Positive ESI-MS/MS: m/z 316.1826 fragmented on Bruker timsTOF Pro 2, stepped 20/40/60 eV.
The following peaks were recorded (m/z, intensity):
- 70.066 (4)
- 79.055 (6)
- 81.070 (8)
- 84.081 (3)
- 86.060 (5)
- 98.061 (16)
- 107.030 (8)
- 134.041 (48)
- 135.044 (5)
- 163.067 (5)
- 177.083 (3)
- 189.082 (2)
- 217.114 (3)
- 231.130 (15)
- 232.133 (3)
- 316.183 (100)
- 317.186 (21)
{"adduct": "[M+H]+", "formula": "C18H22FN3O", "smiles": "C1CCC(CN2CCCC2=O)N(Cc2ccc(C#N)c(F)c2)C1"}
